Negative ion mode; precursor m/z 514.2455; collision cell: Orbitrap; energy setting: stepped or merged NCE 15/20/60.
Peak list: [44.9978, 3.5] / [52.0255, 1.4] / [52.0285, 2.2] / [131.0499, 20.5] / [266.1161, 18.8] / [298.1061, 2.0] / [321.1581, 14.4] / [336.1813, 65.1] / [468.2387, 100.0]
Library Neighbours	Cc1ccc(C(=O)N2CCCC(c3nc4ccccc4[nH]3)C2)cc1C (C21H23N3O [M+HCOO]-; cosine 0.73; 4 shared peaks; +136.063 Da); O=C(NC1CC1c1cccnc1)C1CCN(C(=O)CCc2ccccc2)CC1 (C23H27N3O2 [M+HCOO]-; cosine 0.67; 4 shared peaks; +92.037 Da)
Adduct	[M+HCOO]-
Formula	C28H31N5O2
Fragments	468.2387 C28H30N5O2-, 336.1813 C19H22N5O-, 131.0499 C9H7O-
Neutral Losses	CH2O2 (formic acid from the adduct) to 468.2387
Class	Pyrrolopyrimidines
Smiles	CC1(C)C(=O)N(C2CCc3c(O)cccc32)c2nc(Nc3cccc(CN4CCCC4)c3)ncc21
